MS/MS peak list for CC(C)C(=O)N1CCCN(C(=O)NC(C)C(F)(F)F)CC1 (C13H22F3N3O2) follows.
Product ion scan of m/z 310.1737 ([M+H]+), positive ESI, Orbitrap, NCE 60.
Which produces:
41.038 14
43.054 14
44.049 4
56.013 3
56.049 11
58.065 38
70.065 2
73.076 8
84.080 22
85.076 3
98.083 2
99.055 17
99.091 27
101.107 100
127.086 51
128.107 3
